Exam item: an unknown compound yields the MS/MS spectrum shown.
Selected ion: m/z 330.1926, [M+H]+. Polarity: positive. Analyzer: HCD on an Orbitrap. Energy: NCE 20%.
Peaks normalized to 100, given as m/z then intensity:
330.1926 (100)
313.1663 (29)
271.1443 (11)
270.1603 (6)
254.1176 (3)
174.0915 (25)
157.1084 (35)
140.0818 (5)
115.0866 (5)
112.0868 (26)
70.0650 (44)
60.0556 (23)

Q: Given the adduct [M+H]+, what is the neutral mass? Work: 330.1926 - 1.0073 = 329.1853 Da.
Candidate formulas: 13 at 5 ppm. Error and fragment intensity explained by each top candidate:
C17H23N5O2 +0.5 ppm, 100%
C14H24FN5O3 -3.0 ppm, 88%
C12H24ClN9 +3.1 ppm, 76%
C12H23F4N5O +4.4 ppm, 86%
C17H23N5O2 explains the most fragment signal, so it is taken as the formula (+0.5 ppm, 9 rings plus double bonds).
Here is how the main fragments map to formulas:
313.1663 C17H21N4O2+, loss of ammonia (H3N)
271.1443 C16H19N2O2+, loss of CH5N3
270.1603 C16H20N3O+, loss of CH4N2O
174.0915 C11H12NO+, loss of C6H12N4O
157.1084 C6H13N4O+, loss of C11H11NO
115.0866 C5H11N2O+, loss of C12H13N3O
112.0868 C5H10N3+, loss of C12H14N2O2
70.0650 C4H8N+, loss of C13H16N4O2
60.0556 CH6N3+, loss of C16H18N2O2
Give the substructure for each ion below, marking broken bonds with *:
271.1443 *CCCC(N)C(=O)Nc1cc(OC)c2ccccc2c1
174.0915 *Nc1cc(OC)c2ccccc2c1
157.1084 *C(=O)C(N)CCCN=C(N)N
115.0866 *CCCC(N)C(=O)N*
Hit: H-Arg-4MbetaNA, C17H23N5O2, COc1cc(NC(=O)C(N)CCCN=C(N)N)cc2ccccc12
